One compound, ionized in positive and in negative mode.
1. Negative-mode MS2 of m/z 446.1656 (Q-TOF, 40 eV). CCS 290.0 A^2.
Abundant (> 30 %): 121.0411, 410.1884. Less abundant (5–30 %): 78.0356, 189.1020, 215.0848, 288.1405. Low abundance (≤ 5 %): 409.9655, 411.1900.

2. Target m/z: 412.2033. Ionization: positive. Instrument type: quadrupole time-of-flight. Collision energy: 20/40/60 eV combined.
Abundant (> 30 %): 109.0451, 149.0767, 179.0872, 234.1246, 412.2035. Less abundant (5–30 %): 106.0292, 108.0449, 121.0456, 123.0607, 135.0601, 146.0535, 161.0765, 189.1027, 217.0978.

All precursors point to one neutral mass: 411.1962 from 446.1656 as [M+Cl]-; 411.1960 from 412.2033 as [M+H]+.
Molecular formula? C23H26FN3O3
Fragment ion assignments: from the [M+H]+ precursor, 189.1027 C11H13N2O+, 179.0872 C11H12FO+, 149.0767 C10H10F+, 121.0456 C8H6F+, 109.0451 C7H6F+
SMILES: O=C(NC1(c2ccc(F)cc2)CCOCC1)C1CCN(C(=O)c2cccnc2)CC1
